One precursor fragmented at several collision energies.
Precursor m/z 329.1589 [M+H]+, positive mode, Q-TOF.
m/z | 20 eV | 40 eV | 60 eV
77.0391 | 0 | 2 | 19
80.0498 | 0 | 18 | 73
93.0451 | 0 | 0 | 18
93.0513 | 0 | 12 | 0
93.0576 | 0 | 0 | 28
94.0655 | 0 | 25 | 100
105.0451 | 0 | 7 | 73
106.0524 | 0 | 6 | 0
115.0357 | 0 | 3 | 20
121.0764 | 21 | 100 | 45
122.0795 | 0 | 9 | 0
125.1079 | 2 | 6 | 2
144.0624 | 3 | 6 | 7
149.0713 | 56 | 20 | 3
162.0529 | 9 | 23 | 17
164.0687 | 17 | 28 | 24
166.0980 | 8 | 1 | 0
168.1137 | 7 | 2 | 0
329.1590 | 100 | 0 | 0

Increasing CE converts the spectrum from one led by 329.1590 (C15H20F3N4O+) to one led by 94.0655 (C6H8N+).
Question: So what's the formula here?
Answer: C15H19F3N4O
Question: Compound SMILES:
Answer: Cn1ncc(C2CC2)c1C(=O)NCC12CNCC1(C(F)(F)F)C2
